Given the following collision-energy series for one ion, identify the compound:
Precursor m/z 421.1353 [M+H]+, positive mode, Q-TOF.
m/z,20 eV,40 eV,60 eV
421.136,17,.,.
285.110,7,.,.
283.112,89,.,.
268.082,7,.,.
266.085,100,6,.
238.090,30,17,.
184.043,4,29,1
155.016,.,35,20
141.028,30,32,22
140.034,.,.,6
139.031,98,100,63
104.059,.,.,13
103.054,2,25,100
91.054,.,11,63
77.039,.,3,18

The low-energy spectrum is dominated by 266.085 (C13H16NO3S+), the high-energy spectrum by 103.054 (C8H7+).
{"formula": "C21H25ClN2O3S", "smiles": "c1cc(S(=O)(=O)N2CCC(C(=O)NC(C)c3ccc(Cl)cc3)CC2)ccc1C"}
